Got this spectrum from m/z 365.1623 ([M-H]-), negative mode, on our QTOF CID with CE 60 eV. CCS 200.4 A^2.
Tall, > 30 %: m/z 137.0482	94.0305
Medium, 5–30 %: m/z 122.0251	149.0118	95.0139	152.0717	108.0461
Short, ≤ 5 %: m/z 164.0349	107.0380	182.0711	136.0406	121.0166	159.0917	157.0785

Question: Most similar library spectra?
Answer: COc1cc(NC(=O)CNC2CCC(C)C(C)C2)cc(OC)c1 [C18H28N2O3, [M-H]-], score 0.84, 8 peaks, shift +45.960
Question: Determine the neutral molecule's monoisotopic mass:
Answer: 366.1692
Question: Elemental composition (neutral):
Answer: C20H22N4O3
Question: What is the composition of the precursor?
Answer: C20H21N4O3-
Question: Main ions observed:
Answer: 182.0711 C11H8N3-; 164.0349 C8H6NO3-; 152.0717 C8H10NO2-; 136.0406 C7H6NO2-; 108.0461 C6H6NO-
Question: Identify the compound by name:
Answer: N-(3,5-dimethoxyphenyl)-2-{[2-methyl-5-(1H-pyrazol-1-yl)phenyl]amino}acetamide
Question: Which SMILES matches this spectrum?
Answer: COc1cc(NC(=O)CNc2cc(-n3cccn3)ccc2C)cc(OC)c1
